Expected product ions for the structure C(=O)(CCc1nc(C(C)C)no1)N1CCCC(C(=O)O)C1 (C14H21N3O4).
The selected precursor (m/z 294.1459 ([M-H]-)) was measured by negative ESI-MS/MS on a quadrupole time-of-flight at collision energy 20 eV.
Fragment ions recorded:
mz = 128.071,294.145,250.153,250.148,95.024
Int. = 100,98,9,6,3
label = C6H10NO2-,C14H20N3O4-,C13H20N3O2-,-,C4H3N2O-
